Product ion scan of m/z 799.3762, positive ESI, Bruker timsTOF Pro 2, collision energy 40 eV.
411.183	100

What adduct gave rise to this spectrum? [2M+Na]+. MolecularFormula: C20H28N4O2S.
